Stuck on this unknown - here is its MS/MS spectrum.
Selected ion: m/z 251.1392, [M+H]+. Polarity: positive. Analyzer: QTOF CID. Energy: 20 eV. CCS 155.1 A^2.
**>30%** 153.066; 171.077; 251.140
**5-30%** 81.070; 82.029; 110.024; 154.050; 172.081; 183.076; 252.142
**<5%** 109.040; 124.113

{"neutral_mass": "250.1317", "fragments": "183.076 C8H11N2O3+, 171.077 C7H11N2O3+, 154.050 C7H8NO3+, 153.066 C7H9N2O2+, 81.070 C6H9+", "formula": "C13H18N2O3", "name": "4-(3-methyl-1,2-oxazole-5-carbonyl)-octahydro-2H-1,4-benzoxazine", "smiles": "Cc1cc(C(=O)N2CCOC3CCCCC32)on1"}
